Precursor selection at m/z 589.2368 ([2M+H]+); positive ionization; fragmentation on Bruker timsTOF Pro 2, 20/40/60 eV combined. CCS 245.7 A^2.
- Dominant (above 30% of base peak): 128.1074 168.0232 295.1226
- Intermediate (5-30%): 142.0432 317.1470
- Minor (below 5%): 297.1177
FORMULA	C13H18N4O2S
SMILES	O=C(Nc1nnc(C2CC2)s1)NC1CC2CC(O)C1C2
